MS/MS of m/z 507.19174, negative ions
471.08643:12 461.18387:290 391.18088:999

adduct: [M+HCOO]-
formula: C25H26F4N2O2
precursor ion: C26H27F4N2O4-
class: Quinolines and derivatives / Aminoquinolines and derivatives
smiles: Cc1ccc2c(NCC(O)(CC(C)(C)c3cc(F)cc4c3OCC4)C(F)(F)F)cccc2n1
name: Mapracorat
instrument: Orbitrap ID-X
collision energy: NCE 15
